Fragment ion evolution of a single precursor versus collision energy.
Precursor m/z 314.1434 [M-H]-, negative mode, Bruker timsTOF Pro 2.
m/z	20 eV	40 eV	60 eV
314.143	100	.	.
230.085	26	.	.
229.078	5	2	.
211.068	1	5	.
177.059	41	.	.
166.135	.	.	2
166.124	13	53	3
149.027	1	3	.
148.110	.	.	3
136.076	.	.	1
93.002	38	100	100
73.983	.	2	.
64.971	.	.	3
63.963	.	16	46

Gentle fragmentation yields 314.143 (C15H24NO4S-) as the main ion, while stronger fragmentation makes 93.002 (C2H5O2S-) the main ion.
{"fragments": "230.085 C10H16NO3S-, 177.059 C7H13O3S-, 166.124 C10H16NO-, 93.002 C2H5O2S-, 63.963 O2S-", "formula": "C15H25NO4S", "smiles": "O=S(=O)(C1CCOCC1)C(C)C(=O)NCC1(C2CC2)CC1", "name": "N-({[1,1'-bi(cyclopropane)]-1-yl}methyl)-2-(oxane-4-sulfonyl)propanamide"}
